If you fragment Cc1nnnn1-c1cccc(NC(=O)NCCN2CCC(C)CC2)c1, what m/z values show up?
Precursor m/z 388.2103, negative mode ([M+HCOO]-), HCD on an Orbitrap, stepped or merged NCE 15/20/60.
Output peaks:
Low (below 5%): 44.9977 131.0608. Mid (5-30%): 131.0484 145.0640 146.0718. High (above 30% of base peak): 174.0778 342.2040.
